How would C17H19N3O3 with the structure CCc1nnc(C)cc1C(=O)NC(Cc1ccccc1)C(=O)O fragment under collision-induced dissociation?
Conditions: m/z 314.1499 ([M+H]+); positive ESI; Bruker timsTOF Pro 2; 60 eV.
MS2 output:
>30%	121.0768 [C7H9N2+]
5-30%	77.0399 [C6H5+]; 80.0506; 91.0554 [C7H7+]; 108.0688 [C6H8N2+]; 149.0723 [C8H9N2O+]; 162.0671 [C8H8N3O+]
<5%	94.0659
CCS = 174.4
